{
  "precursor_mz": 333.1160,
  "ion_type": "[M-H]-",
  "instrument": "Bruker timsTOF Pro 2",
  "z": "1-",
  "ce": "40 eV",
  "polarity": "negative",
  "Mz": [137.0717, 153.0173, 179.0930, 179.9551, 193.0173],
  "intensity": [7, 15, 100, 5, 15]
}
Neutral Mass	334.1241
Precursor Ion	C16H15F2N4O2-
Fragments	179.0930 C8H11N4O-; 153.0173 C8H3F2O-; 137.0717 C7H9N2O-
Formula	C16H16F2N4O2
Rdbe	10
Groups	amide, phenol, aniline nitrogen, benzene ring, pyrrolidine, pyrimidine, aryl fluoride
Smiles	Nc1nc(O)cc(C2CCN(C(=O)Cc3cccc(F)c3F)C2)n1
